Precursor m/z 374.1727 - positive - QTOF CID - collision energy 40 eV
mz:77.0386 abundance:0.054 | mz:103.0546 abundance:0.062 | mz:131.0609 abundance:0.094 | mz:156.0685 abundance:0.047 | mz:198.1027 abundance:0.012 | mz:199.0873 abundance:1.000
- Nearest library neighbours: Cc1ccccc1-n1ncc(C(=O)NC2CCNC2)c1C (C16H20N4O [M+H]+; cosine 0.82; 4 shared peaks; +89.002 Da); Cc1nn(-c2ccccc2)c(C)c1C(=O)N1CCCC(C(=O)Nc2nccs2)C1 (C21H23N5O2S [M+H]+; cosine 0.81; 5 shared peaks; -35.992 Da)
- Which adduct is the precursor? [M+H]+
- What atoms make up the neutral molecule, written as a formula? C20H19N7O
- formula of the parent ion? C20H20N7O+
- Which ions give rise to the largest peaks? 199.0873 C12H11N2O+, 156.0685 C10H8N2+, 77.0386 C6H5+
- Suggested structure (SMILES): Cc1ccc(-n2nc(C(=O)NC(c3ccccc3)c3nnn[nH]3)cc2C)cc1
